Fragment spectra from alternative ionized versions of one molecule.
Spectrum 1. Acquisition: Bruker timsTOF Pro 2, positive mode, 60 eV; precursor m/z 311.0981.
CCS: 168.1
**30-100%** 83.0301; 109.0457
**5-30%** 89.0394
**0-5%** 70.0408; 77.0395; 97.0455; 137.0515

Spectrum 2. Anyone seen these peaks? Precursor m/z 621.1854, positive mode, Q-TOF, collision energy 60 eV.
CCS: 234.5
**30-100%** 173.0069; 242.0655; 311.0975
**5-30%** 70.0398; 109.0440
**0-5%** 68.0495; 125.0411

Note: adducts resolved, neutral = 310.0908 from 311.0981 as [M+H]+; 310.0891 from 621.1854 as [2M+H]+.
- Provide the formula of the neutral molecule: C13H15FN4O2S
- MS2 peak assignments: from the [M+H]+ precursor, 109.0457 C7H6F+; 70.0408 C2H4N3+
- Inferred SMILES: Cc1ccc(F)c(S(=O)(=O)N2CCC(n3cncn3)C2)c1
